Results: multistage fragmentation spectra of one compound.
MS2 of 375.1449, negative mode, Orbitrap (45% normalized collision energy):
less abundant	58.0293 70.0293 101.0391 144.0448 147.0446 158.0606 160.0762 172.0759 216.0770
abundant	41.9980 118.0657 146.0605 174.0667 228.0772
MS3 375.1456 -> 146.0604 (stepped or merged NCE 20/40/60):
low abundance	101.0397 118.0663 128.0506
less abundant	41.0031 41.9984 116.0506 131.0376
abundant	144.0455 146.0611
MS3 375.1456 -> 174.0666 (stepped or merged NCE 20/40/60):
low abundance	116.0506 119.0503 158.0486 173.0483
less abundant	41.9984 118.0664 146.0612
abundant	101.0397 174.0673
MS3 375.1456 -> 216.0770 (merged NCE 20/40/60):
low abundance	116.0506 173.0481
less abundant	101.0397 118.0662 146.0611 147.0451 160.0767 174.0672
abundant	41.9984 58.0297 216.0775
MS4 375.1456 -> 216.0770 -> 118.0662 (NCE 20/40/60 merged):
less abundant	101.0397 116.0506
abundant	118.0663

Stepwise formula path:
C21H19N4O3- -(C12H11N3O2)-> C9H8NO-
C21H19N4O3- -(C12H11NO2)-> C9H8N3O-
C21H19N4O3- -(C10H9NO)-> C11H10N3O2- -(C3H2N2O2)-> C8H8N-
{"adduct": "[M-H]-", "formula": "C21H20N4O3", "smiles": "c1ccc(-c2[nH][nH]c(=O)c2NC(=O)CCC2Cc3ccccc3NC2=O)cc1", "name": "3-(2-oxo-1,2,3,4-tetrahydroquinolin-3-yl)-N-(3-oxo-5-phenyl-2,3-dihydro-1H-pyrazol-4-yl)propanamide"}
